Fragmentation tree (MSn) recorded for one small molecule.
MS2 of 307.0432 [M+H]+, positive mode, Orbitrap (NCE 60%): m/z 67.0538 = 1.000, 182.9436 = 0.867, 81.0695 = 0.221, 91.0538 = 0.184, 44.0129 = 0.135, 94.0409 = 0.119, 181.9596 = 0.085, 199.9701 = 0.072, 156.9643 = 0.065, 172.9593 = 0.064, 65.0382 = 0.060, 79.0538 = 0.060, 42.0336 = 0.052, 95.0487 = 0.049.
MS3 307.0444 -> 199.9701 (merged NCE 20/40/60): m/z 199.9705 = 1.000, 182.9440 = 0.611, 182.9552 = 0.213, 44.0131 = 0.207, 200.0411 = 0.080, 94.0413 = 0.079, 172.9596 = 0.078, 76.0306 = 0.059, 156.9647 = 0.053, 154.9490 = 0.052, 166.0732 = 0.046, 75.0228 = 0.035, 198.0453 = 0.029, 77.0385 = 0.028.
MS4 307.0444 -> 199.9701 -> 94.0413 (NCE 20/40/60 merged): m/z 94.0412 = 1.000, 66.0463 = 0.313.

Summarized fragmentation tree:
C14H16BrN2O+ -(C7H9N)-> C7H7BrNO+
1. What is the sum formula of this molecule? C14H15BrN2O
2. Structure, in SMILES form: O=C(NN=C1CC2CCC1C2)c1ccccc1Br
